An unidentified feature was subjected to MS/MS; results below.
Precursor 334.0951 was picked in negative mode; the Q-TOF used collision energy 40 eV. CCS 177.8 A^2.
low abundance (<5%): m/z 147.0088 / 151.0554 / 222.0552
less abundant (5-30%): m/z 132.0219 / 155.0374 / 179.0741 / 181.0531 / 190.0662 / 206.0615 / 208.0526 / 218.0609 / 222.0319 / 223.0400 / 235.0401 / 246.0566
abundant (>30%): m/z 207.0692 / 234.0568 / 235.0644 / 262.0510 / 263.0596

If [M-H]- is correct, the neutral compound is 334.0951 + 1.0073 = 335.1024 Da.
10 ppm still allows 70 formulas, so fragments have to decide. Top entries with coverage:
C17H13N5O3 +1.6 ppm, 100%
C14H14FN5O4 -1.8 ppm, 100%
C11H14N9O2P +4.7 ppm, 100%
Tied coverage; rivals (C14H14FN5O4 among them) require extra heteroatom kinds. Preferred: C17H13N5O3, +1.6 ppm, RDBE 14.
Interpreting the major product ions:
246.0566 C16H8NO2-, loss of CH4N4O
235.0401 C15H7O3-, loss of C2H5N5
234.0568 C15H8NO2-, loss of C2H4N4O
222.0552 C14H8NO2-, loss of C3H4N4O
218.0609 C15H8NO-, loss of C2H4N4O2
206.0615 C14H8NO-, loss of C3H4N4O2
190.0662 C14H8N-, loss of C3H4N4O3
The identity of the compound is COc1ccc2occ(C(=O)Nc3cccc(-c4nnn[nH]4)c3)c2c1, formula C17H13N5O3.
